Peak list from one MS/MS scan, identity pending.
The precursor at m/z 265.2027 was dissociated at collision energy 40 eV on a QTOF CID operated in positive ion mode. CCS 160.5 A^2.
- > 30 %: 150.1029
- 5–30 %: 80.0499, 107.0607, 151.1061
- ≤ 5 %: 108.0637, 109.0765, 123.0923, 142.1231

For [M+H]+ the neutral molecule weighs 265.2027 - 1.0073 = 264.1954.
Within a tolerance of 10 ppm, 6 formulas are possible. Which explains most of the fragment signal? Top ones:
C14H24N4O +1.6 ppm, 94%
C12H29N2O2P -4.7 ppm, 68%
C7H21FN10 +7.4 ppm, 68%
Consensus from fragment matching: C14H24N4O (+1.6 ppm error, RDBE 5).
Explained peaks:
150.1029 C8H12N3+, loss of C6H13NO
142.1231 C8H16NO+, loss of C6H9N3
107.0607 C6H7N2+, loss of C8H18N2O
80.0499 C5H6N+, loss of C9H19N3O
Structural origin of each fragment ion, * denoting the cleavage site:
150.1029 *CCNc1nc(C)cnc1C
142.1231 *CCN1CCOC(C)(C)C1
107.0607 *c1nc(C)cnc1C
These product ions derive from Cc1cnc(C)c(NCCN2CCOC(C)(C)C2)n1, molecular formula C14H24N4O.
